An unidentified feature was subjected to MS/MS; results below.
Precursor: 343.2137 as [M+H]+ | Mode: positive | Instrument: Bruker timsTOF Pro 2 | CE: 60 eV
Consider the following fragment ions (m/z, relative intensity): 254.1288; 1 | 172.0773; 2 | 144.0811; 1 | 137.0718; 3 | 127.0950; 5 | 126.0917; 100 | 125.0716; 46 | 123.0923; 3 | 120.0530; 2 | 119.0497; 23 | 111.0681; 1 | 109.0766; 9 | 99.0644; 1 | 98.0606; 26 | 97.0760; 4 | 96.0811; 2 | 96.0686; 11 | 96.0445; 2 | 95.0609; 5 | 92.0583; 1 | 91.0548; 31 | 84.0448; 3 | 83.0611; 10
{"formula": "C19H26N4O2", "smiles": "CCN1CCOC(CNC(=O)c2cccc(C)c2)C1c1cncn1C"}
